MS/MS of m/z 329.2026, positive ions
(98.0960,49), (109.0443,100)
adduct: [M+H]+
candidate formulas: C12H27ClF2N6 (-0.2 ppm), C20H25FN2O (+0.7 ppm), C22H29Cl (-1.4 ppm), C10H26F2N8S (-4.9 ppm); 12 CHNOPSFCl formulas within 5 ppm
formula: C20H25FN2O
smiles: N1CCC(CNCc2ccccc2OCc2ccccc2F)CC1
instrument: Orbitrap ID-X
collision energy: NCE 60%
